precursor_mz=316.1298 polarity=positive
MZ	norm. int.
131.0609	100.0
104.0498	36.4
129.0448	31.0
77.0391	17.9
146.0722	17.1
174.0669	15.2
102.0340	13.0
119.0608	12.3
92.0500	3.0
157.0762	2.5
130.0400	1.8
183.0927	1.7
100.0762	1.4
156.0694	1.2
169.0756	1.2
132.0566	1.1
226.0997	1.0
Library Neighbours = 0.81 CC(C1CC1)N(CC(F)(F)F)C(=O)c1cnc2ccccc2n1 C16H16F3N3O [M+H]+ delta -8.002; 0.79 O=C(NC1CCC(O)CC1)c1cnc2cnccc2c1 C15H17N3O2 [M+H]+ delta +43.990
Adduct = [M+H]+
Neutral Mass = 315.1219
Formula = C16H17N3O4
Fragments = 131.0609 C8H7N2+; 129.0448 C8H5N2+; 104.0498 C7H6N+
Smiles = O=C(O)CC1(NC(=O)c2cnc3ccccc3n2)CCOCC1
Name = 2-[4-(quinoxaline-2-amido)oxan-4-yl]acetic acid
Instrument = Bruker timsTOF Pro 2
Collision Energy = 60 eV
Ccs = 177.4
